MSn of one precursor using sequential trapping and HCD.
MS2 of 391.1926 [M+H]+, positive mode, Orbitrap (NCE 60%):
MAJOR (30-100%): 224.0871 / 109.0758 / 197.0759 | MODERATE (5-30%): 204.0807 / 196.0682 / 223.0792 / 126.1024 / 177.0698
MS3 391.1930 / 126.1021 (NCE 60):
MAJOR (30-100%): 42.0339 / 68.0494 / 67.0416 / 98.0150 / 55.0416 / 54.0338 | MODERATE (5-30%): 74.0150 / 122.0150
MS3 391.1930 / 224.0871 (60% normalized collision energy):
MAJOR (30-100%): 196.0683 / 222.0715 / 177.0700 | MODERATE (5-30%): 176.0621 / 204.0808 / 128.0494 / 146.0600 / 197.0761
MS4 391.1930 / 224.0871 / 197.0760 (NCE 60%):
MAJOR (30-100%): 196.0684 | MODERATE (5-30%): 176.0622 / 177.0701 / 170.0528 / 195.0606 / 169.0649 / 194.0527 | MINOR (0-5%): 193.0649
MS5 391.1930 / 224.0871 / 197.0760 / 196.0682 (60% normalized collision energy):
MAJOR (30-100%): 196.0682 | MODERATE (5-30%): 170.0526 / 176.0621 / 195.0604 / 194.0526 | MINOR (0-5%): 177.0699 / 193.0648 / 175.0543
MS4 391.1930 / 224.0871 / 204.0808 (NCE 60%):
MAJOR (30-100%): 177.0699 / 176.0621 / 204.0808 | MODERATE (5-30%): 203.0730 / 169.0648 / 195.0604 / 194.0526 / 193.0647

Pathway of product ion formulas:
C23H24FN4O+, minus C17H12FNO gives C6H12N3+
C23H24FN4O+, minus C8H13N3O gives C15H11FN+, minus CHN gives C14H10F+, minus H gives C14H9F+
C23H24FN4O+, minus C8H13N3O gives C15H11FN+, minus FH gives C15H10N+
formula	C23H23FN4O
name	3-(5-fluoro-2-phenyl-1H-indol-3-yl)-N-[2-(1-methyl-1H-pyrazol-4-yl)ethyl]propanamide
smiles	c1c(F)ccc2[nH]c(-c3ccccc3)c(CCC(=O)NCCc3cnn(C)c3)c12
